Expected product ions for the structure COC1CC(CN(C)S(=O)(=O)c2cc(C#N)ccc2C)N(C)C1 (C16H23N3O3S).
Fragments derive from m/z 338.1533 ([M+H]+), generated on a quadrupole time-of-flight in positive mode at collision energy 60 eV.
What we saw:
+++ [30-100%] at m/z 82.0654 [C5H8N+].
++ [5-30%] at m/z 80.0496 [C5H6N+] 81.0575 [C5H7N+] 84.0808 [C5H10N+] 89.0392 [C7H5+] 94.0656 [C6H8N+] 96.0814 [C6H10N+] 97.0770 [C5H9N2+] 114.0918 [C6H12NO+] 116.0500 [C8H6N+] 128.1080 [C7H14NO+].
+ [0-5%] at m/z 67.0421 [C4H5N+] 100.0761 [C5H10NO+] 111.0923 [C6H11N2+] 113.0842 [C6H11NO+].
CCS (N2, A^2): 175.7
